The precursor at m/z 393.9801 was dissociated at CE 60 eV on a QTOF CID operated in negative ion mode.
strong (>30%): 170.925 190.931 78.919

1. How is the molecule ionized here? [M-H]-
2. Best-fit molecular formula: C16H9BrF3N3O
3. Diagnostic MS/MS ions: 78.919 = bromide
4. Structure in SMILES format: O=C(Nc1ccnn1-c1cccc(F)c1)c1c(F)cc(Br)cc1F
